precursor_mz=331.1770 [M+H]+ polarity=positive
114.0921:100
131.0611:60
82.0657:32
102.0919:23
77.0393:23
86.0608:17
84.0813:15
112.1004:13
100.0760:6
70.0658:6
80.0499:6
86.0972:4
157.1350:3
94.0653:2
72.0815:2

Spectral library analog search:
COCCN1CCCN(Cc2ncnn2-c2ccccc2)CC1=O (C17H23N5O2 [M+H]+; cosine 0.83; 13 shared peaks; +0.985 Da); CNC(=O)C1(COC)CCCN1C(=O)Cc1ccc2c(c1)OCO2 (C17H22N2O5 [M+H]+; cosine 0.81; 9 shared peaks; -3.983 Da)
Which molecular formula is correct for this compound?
C17H22N4O3
Are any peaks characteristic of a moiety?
77.0393 = phenyl
Degrees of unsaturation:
9
Structure, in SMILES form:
COCCN1CCCN(Cc2nc(-c3ccccc3)no2)CC1=O
Molecule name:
1-(2-methoxyethyl)-4-[(3-phenyl-1,2,4-oxadiazol-5-yl)methyl]-1,4-diazepan-2-one
Instrument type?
Bruker timsTOF Pro 2
Energy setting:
60 eV
Collision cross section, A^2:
175.7
